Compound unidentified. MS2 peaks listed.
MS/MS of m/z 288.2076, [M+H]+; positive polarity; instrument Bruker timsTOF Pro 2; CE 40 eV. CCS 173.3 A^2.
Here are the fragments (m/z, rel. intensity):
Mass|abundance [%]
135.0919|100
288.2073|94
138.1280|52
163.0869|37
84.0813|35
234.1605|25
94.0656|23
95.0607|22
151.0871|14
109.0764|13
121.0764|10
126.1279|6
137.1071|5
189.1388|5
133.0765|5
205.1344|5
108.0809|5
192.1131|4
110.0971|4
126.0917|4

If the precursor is [M+H]+, then M = 288.2076 - 1.0073 = 287.2003 Da.
A 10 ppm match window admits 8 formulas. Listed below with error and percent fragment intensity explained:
C17H25N3O +2.0 ppm, 100%
C14H26FN3O2 -2.0 ppm, 45%
C10H22FN9 +7.3 ppm, 75%
C14H29N3OS -9.8 ppm, 45%
Formula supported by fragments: C17H25N3O, +2.0 ppm, RDBE 7.
Peak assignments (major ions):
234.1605 C13H20N3O+, loss of C4H6
163.0869 C9H11N2O+, loss of C8H15N
138.1280 C9H16N+, loss of C8H10N2O
135.0919 C8H11N2+, loss of C9H15NO
95.0607 C5H7N2+, loss of C12H19NO
94.0656 C6H8N+, loss of C11H18N2O
84.0813 C5H10N+, loss of C12H16N2O
Compound: N,N-bis(cyclopropylmethyl)-3-methyl-5H,6H,7H,8H-imidazo[1,5-a]pyridine-6-carboxamide. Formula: C17H25N3O. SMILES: C1(CN(CC2CC2)C(=O)C2CCc3cnc(C)n3C2)CC1.
